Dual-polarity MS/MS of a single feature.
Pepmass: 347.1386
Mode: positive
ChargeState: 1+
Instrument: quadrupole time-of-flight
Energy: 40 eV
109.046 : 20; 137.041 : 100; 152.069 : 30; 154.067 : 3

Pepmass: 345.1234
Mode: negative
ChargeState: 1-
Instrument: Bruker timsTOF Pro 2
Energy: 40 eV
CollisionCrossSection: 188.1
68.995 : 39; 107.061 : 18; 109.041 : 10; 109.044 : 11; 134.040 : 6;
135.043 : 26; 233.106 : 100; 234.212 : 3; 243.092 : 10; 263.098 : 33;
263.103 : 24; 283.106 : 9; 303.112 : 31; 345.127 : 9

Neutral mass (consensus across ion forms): 346.1313 from 347.1386 as [M+H]+; 346.1307 from 345.1234 as [M-H]-
1. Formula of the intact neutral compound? C16H18F4N2O2
2. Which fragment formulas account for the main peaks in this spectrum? from the [M-H]- precursor, 303.112 C14H15F4N2O-; 263.098 C14H13F2N2O-; 135.043 C6H6F3-; 107.061 C6H7N2-; 68.995 CF3-
3. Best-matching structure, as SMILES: CC(=O)N1CC(NC(=O)c2ccc(C)c(F)c2)CCC1C(F)(F)F
